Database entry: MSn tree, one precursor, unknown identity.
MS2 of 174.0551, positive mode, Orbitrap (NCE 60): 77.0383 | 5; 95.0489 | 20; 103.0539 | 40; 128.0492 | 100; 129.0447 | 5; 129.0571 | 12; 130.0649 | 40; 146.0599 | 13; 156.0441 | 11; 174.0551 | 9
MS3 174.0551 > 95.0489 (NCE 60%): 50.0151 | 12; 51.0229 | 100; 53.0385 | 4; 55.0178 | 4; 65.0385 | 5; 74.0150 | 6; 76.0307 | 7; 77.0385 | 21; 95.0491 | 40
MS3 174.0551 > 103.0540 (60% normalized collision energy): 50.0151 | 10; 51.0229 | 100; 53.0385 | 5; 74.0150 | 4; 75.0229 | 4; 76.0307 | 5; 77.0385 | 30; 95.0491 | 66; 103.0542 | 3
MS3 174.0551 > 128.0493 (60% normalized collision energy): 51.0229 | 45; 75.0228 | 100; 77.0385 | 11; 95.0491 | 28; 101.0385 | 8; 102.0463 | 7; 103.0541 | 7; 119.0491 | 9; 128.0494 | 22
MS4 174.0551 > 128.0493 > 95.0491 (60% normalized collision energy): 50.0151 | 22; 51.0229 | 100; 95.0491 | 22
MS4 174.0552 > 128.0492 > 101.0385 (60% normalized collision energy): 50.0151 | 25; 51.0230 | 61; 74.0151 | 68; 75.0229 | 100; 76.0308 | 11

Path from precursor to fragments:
C10H8NO2+ -(CH2O2)-> C9H6N+ -(CHN)-> C8H5+
{"adduct": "[M+H]+", "formula": "C10H7NO2", "smiles": "O=C(O)c1cccc2ccncc12", "name": "Isoquinoline-8-carboxylic acid"}
